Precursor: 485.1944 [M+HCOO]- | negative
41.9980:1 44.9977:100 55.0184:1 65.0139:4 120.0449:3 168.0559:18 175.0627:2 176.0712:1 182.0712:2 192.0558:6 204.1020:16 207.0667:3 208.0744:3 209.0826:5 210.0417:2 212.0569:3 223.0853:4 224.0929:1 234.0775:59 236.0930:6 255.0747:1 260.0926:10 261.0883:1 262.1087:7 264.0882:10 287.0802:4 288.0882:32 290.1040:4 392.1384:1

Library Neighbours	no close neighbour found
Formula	C25H24N6O2
Fragments	290.1040 C16H12N5O-; 288.0882 C16H10N5O-; 212.0569 C10H6N5O-
Name	N-(3-ethoxybenzyl)-3-(9-phenylpyrazolo[1,5-a][1,2,4]triazolo[3,4-c]pyrazin-3-yl)propanamide
Smiles	CCOc1cccc(CNC(=O)CCc2nnc3c4cc(-c5ccccc5)nn4ccn23)c1
Instrument	Orbitrap ID-X
Collision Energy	NCE 60
